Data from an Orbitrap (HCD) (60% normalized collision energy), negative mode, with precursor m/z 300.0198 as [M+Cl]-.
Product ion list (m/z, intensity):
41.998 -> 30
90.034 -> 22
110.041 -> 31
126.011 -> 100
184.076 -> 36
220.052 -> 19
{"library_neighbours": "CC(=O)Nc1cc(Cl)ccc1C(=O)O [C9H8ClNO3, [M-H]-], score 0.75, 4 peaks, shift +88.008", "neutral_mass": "265.0506", "candidate_formulas": "C13H12ClNO3 (-0.6 ppm), C6H12ClN7OS (-3.2 ppm), C8H15ClF3NOS (-4.1 ppm), C8H12ClF4NO2 (+4.3 ppm), C9H13FNO5P (-4.3 ppm); 19 CHNOPSFCl formulas within 5 ppm", "formula": "C13H12ClNO3", "fragments": "220.052 C12H11ClNO-, 126.011 C6H5ClN-, 90.034 C6H4N-, 41.998 CNO-", "smiles": "O=C(O)c1ccc(NC(=O)C2CC=CC2)cc1Cl"}
